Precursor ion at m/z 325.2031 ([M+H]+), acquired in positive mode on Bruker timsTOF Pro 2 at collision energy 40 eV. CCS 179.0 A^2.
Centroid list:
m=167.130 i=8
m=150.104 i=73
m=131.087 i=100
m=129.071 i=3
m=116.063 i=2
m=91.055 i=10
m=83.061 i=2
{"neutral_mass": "324.1950", "precursor_ion": "C19H25N4O+", "diagnostic_ions": "91.055 = benzyl/tropylium", "formula": "C19H24N4O", "groups": "amide; benzene ring", "smiles": "c1ccc2c(c1)C(C(=O)NC1CCCn3nc(CC)nc31)CCC2"}
